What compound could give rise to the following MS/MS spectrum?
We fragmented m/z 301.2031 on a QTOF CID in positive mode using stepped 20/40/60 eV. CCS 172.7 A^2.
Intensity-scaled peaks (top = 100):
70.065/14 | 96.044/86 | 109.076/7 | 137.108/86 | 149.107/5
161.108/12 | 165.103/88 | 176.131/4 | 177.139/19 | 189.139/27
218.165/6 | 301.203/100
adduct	[M+H]+
formula	C17H24N4O
smiles	Cc1cnc(CN2CCCC2c2nc3c(n2C)CCCC3)o1
